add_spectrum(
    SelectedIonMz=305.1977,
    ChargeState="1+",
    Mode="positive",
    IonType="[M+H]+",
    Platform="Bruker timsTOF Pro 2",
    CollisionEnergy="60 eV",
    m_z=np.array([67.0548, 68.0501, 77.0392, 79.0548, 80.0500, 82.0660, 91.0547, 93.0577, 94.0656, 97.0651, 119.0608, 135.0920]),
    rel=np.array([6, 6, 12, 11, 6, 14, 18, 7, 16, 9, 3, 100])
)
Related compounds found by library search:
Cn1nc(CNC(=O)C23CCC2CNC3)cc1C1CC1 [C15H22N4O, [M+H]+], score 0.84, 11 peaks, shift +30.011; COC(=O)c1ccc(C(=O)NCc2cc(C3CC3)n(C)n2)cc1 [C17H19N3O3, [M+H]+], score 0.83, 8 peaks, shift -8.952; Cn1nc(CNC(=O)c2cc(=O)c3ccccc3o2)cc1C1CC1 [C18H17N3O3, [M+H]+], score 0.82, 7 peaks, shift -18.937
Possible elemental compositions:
C16H24N4O2 (+1.6 ppm), C16H32OS2 (+3.2 ppm), C15H28O6 (+6.0 ppm), C9H21FN10O (+6.7 ppm); 12 CHNOPSFCl formulas within 10 ppm
Give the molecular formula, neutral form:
C16H24N4O2
Which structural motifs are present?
amide, secondary amine, pyrrolidine, pyrazole
Connectivity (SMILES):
Cn1nc(CNC(=O)C23CNCC2CCOC3)cc1C1CC1
